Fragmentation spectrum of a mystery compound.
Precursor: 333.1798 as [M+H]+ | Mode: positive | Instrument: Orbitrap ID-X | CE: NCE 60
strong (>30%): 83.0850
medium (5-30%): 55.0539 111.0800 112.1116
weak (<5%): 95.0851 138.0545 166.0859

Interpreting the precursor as [M+H]+ gives M = 333.1798 - 1.0073, i.e. 332.1725 Da.
Formula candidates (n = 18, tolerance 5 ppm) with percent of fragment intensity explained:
C12H25N6O3P -0.2 ppm, 100%
C13H25ClN6O2 -0.7 ppm, 100%
C18H24N2O4 -3.3 ppm, 100%
C14H20N8O2 +4.8 ppm, 100%
Both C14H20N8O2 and C18H24N2O4 rationalize the MS/MS pattern to the same extent, and the correct formula is C18H24N2O4 (-3.3 ppm, RDBE 8).
Consistent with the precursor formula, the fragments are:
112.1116 C7H14N+, loss of C11H11NO4
111.0800 C7H11O+, loss of C11H14N2O3
95.0851 C7H11+, loss of C11H14N2O4
83.0850 C6H11+, loss of C12H14N2O4
55.0539 C4H7+, loss of C14H18N2O4
Here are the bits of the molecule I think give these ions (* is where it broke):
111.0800 *C(=O)C1CCCCC1
83.0850 *C1CCCCC1
Hence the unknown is CCOC(=O)c1cccc(NC(=O)CNC(=O)C2CCCCC2)c1, corresponding to C18H24N2O4.
